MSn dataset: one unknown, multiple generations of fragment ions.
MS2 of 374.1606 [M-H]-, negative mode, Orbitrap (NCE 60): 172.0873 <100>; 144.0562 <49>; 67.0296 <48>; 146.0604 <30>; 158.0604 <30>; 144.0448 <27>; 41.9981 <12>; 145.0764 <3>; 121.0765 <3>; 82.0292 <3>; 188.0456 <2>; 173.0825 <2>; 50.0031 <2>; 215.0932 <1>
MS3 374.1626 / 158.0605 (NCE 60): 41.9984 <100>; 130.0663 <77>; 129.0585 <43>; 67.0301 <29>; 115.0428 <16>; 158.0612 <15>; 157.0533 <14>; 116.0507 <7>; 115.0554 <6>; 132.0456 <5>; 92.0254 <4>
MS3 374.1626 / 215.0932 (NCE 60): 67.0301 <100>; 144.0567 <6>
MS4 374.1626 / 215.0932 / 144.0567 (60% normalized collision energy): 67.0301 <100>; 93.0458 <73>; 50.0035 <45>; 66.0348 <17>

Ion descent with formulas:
C21H20N5O2-, minus C11H12N4O gives C10H8NO-
C21H20N5O2-, minus C10H9NO gives C11H11N4O-, minus C3H5NO gives C8H6N3-
{"formula": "C21H21N5O2", "smiles": "O=C(CCC1Cc2ccccc2NC1=O)NCc1ccc(-n2ccnc2)nc1"}
